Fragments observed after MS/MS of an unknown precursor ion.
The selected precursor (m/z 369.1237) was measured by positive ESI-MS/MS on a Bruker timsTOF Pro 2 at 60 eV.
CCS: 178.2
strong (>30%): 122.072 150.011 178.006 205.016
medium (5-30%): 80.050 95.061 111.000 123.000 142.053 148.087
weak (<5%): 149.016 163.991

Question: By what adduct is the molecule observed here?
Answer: [M+H]+
Question: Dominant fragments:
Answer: 205.016 C10H6ClN2O+; 122.072 C6H8N3+; 111.000 C6H4Cl+
Question: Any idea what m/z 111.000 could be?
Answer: C6H4Cl+
Question: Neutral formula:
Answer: C18H17ClN6O
Question: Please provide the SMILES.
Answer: O=C(c1c[nH]nc1-c1ccc(Cl)cc1)N1CCN(c2ncccn2)CC1
